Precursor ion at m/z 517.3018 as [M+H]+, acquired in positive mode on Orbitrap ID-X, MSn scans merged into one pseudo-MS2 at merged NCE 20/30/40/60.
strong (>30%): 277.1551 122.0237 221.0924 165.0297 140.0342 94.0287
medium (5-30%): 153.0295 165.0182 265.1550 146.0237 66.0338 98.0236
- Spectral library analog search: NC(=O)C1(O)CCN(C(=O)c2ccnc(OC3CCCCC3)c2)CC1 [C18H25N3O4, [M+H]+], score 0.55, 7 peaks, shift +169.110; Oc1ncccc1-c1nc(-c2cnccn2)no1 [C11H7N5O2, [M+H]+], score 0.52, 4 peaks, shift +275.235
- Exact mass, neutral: 516.2948
- Formula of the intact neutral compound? C27H40N4O6
- Top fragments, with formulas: 277.1551 C15H21N2O3+, 265.1550 C14H21N2O3+, 221.0924 C11H13N2O3+, 122.0237 C6H4NO2+, 94.0287 C5H4NO+
- Fragment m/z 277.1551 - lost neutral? C12H20N2O3
- how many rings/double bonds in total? 10
- Top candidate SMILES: CCCCN1C(=O)C(=CC=CC2C(=O)N(CCCC)C(=O)N(CCCC)C2=O)C(=O)N(CCCC)C1=O
- Name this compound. DiBAC4(3)
